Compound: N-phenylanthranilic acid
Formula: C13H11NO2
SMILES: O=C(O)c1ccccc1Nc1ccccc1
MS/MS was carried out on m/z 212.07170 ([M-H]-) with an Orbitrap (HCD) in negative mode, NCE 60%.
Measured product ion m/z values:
strong (>30%): 92.05023 166.06610
medium (5-30%): 168.08183
